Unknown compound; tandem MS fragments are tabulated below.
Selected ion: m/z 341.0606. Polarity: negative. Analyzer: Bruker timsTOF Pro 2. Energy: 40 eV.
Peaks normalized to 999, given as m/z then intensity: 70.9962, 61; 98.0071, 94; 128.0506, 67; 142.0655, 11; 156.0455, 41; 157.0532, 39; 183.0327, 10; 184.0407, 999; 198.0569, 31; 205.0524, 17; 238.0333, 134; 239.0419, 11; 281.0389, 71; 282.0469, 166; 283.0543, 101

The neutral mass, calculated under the [M-H]- assumption, is 341.0606 + 1.0073 = 342.0679 Da.
Accurate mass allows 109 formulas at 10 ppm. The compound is C17H14N2O4S (+1.3 ppm, 12 rings plus double bonds).
Main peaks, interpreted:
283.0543 C15H11N2O2S-, loss of C2H2O2
282.0469 C15H10N2O2S-, loss of C2H3O2
238.0333 C14H8NOS-, loss of C3H5NO3
184.0407 C11H6NO2-, loss of C6H7NO2S
98.0071 C4H4NS-, loss of C13H9NO4
Cleaved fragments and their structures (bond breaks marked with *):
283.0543 *Oc1ccc(NC(=O)c2scnc2C)c2ccccc12
282.0469 *Oc1ccc(NC(=O)c2scnc2C)c2ccccc12
184.0407 *Oc1ccc(NC(*)=O)c2ccccc12
98.0071 *c1scnc1C
The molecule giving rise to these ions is OC(=O)COc1ccc(NC(=O)c2scnc2C)c2ccccc12 (C17H14N2O4S).
